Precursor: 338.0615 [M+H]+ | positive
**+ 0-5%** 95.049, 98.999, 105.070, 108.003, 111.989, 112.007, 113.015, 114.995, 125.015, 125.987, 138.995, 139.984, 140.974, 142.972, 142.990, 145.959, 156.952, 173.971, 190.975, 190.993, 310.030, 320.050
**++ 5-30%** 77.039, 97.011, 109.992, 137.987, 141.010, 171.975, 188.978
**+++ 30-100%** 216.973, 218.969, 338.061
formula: C16H16ClNO3S
fragments: 216.973 C8H6ClO3S+, 137.987 C7H3ClO+, 77.039 C6H5+
groups: amide, sulfone, benzene ring, aryl chloride
smiles: c1ccc(CC)cc1NC(=O)c1ccc(Cl)c(S(C)(=O)=O)c1
instrument: Bruker timsTOF Pro 2
collision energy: 20/40/60 eV combined
ccs: 183.5
